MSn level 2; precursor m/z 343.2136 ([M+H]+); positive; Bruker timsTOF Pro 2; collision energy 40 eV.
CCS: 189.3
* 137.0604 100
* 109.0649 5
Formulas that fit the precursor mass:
C19H26N4O2 (+2.2 ppm), C15H31FO7 (+2.8 ppm), C9H24F2N10O2 (+3.4 ppm), C14H27ClN8 (+4.7 ppm), C14H32FN2O4P (-6.0 ppm); 33 CHNOPSFCl formulas within 10 ppm
Write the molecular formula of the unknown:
C19H26N4O2
If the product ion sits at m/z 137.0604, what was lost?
C11H18N4
Best-matching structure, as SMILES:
COc1ccc(CNc2ccnc(N(C)C)n2)c(OC2CCCC2)c1
